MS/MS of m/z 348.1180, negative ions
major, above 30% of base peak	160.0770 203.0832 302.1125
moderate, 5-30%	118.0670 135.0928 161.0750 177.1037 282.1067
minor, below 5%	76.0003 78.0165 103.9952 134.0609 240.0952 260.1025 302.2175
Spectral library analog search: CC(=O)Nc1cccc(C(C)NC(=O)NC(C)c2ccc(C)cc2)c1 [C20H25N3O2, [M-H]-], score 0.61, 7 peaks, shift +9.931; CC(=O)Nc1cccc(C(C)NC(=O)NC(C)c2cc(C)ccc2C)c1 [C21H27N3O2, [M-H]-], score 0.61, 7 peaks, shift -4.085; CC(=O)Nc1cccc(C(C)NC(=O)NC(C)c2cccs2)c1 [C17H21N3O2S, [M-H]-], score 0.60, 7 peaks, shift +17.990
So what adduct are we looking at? [M+HCOO]-
Possible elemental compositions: C13H16F3N3O2 (+1.1 ppm), C16H18FN3S (-2.5 ppm), C10H23ClFN3O2S (+4.8 ppm), C15H23ClFNS (-8.5 ppm), C12H22N3O2PS (+9.1 ppm); 32 CHNOPSFCl formulas within 10 ppm
So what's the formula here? C13H16F3N3O2
Fragment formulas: 302.1125 C13H15F3N3O2-; 260.1025 C11H13F3N3O-; 203.0832 C11H11N2O2-; 177.1037 C10H13N2O-; 160.0770 C10H10NO-; 135.0928 C8H11N2-; 103.9952 C3F2NO-
Determine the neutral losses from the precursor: CH2O2 (formic acid from the adduct) to 302.1125
Functional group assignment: amide; urea; benzene ring; trifluoromethyl
What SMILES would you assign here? C(C)(=O)Nc1cccc(C(C)NC(=O)NCC(F)(F)F)c1
Instrument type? Bruker timsTOF Pro 2
Which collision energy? stepped 20/40/60 eV
CCS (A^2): 176.0
